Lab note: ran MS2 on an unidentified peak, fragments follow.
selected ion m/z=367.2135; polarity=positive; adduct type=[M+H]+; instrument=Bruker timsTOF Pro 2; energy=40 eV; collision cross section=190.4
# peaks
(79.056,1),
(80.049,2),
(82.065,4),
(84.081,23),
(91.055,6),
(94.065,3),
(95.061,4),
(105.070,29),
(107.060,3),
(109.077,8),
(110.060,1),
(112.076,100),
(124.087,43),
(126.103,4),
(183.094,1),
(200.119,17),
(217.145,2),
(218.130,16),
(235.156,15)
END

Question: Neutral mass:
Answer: 366.2056
Question: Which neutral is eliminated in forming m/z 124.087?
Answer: C15H17NO2
Question: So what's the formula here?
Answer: C21H26N4O2
Question: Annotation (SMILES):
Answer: O=C(CCc1ccccc1)N1CCC(C(=O)N2CCc3[nH]ncc3C2)CC1
